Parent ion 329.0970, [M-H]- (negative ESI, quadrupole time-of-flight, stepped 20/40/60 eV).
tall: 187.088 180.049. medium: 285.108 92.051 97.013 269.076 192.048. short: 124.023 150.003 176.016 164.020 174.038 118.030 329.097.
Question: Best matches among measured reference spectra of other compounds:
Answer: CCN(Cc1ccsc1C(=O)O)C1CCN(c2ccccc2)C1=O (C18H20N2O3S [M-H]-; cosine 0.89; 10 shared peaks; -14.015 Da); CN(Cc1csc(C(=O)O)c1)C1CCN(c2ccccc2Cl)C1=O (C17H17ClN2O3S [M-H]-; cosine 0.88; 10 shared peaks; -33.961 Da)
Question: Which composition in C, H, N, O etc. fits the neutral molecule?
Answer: C17H18N2O3S
Question: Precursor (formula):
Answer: C17H17N2O3S-
Question: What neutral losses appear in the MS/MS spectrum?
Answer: CO2 (carbon dioxide) to 285.108
Question: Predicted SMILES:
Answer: CN(Cc1ccsc1C(=O)O)C1CCN(c2ccccc2)C1=O
